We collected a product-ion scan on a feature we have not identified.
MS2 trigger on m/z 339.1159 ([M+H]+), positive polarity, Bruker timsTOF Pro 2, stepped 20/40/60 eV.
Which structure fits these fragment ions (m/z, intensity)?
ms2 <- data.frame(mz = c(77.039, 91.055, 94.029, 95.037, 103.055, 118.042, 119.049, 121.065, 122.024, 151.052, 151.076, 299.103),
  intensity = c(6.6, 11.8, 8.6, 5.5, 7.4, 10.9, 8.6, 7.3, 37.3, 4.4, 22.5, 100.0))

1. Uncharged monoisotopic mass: 338.1078
2. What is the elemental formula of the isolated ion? C16H17F2N2O4+
3. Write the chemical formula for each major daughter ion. 299.103 C16H15N2O4+; 119.049 C8H7O+; 103.055 C8H7+; 95.037 C5H5NO+; 77.039 C6H5+
4. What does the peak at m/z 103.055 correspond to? C8H7+
5. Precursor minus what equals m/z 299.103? F2H2
6. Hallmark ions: 77.039 = phenyl
7. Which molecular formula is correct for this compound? C16H16F2N2O4
8. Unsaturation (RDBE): 9
9. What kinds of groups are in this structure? amide; methoxy; benzene ring; pyridine
10. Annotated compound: N-{2-[4-(difluoromethoxy)-3-methoxyphenyl]ethyl}-6-oxo-1,6-dihydropyridine-3-carboxamide
11. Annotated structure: COc1cc(CCNC(=O)c2ccc(=O)[nH]c2)ccc1OC(F)F
